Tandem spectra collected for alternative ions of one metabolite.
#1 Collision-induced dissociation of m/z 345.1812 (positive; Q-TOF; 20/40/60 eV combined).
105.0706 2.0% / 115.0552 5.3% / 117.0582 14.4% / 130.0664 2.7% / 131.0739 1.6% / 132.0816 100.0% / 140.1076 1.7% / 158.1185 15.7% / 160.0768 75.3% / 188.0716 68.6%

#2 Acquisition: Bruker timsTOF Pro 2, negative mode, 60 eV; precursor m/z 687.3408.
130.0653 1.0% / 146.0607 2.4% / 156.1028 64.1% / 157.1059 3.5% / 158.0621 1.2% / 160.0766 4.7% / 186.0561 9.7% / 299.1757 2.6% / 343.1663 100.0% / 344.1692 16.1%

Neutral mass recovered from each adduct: 344.1739 from 345.1812 as [M+H]+, 344.1740 from 687.3408 as [2M-H]-.
Which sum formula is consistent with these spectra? C19H24N2O4. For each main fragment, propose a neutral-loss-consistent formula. from the [M+H]+ precursor, 188.0716 C11H10NO2+; 160.0768 C10H10NO+; 158.1185 C8H16NO2+; 132.0816 C9H10N+; 117.0582 C8H7N+. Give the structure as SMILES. O=C(O)CCC1CCN(C(=O)CN2C(=O)CCc3ccccc32)CC1.
